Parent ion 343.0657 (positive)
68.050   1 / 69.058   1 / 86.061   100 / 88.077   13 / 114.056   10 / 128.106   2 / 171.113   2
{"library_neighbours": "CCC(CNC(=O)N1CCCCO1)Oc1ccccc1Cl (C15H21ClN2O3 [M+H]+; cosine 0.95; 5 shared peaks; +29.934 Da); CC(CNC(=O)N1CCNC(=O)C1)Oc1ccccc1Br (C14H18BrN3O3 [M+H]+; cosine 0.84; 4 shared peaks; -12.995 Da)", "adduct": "[M+H]+", "neutral_mass": "342.0579", "formula": "C14H19BrN2O3", "fragments": "114.056 C5H8NO2+, 88.077 C4H10NO+, 86.061 C4H8NO+", "smiles": "CC(CNC(=O)N1CCCCO1)Oc1ccccc1Br", "instrument": "Bruker timsTOF Pro 2", "collision_energy": "60 eV", "ccs": "166.3"}
